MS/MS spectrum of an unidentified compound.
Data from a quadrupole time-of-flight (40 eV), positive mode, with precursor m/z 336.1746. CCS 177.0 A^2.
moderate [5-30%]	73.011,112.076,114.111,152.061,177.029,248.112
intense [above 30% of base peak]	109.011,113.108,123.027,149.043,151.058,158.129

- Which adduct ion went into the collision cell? [M+H]+
- Monoisotopic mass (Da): 335.1667
- Formula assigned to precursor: C17H26N3O2S+
- Assign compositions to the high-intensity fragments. 248.112 C14H18NOS+, 158.129 C7H16N3O+, 151.058 C9H11S+, 149.043 C9H9S+, 123.027 C7H7S+, 113.108 C6H13N2+, 112.076 C6H10NO+, 109.011 C6H5S+
- Peak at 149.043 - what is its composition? C9H9S+
- Neutral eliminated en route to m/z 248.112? C3H8N2O
- Formula: C17H25N3O2S
- Double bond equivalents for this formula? 7
- Which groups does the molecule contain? amide; tertiary amine; thioether; benzene ring
- Give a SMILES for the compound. C(=O)(C(CC)Sc1ccccc1)N1CCCN(CC(N)=O)CC1
